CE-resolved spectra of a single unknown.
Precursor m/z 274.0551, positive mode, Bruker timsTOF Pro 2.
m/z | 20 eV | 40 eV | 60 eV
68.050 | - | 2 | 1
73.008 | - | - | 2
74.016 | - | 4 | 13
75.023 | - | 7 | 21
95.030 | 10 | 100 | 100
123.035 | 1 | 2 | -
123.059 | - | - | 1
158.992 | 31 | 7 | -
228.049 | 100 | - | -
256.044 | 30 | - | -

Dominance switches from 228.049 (C10H11FNO2S+) to 95.030 (C6H4F+) across the collision energy range.
Q: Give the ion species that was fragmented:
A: [M+H]+
Q: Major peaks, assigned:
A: 256.044 C11H11FNO3S+, 228.049 C10H11FNO2S+, 158.992 C6H4FO2S+, 95.030 C6H4F+, 75.023 C6H3+
Q: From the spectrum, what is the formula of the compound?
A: C11H12FNO4S
Q: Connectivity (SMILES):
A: O=C(O)C1CCN(S(=O)(=O)c2cccc(F)c2)C1
